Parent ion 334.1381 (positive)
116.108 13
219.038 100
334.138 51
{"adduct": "[M+H]+", "neutral_mass": "333.1300", "formula": "C14H18F3N3O3", "precursor_ion": "C14H19F3N3O3+", "groups": "urea; pyridine; morpholine; trifluoromethyl", "smiles": "CCC1COCCN1C(=O)Nc1ccnc(OCC(F)(F)F)c1", "instrument": "Bruker timsTOF Pro 2", "collision_energy": "20 eV", "ccs": "177.9"}
